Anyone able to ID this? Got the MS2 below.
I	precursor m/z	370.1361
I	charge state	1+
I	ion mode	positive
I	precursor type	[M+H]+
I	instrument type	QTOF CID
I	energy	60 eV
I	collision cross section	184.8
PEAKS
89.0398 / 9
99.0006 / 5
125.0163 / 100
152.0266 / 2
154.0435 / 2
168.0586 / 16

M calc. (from [M+H]+): 370.1361 - 1.0073 = 369.1288 Da
Accurate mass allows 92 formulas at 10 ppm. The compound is C17H24ClN3O2S (+2.8 ppm, 7 rings plus double bonds).
Main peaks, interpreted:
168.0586 C7H10N3S+, loss of C10H15ClO2
125.0163 C5H5N2S+, loss of C12H20ClNO2
99.0006 C3H3N2S+, loss of C14H22ClNO2
89.0398 C7H5+, loss of C10H20ClN3O2S
Everything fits CC(C)(CC#N)CS(=O)(=O)N1CCN(Cc2cccc(Cl)c2)CC1, a C17H24ClN3O2S molecule.
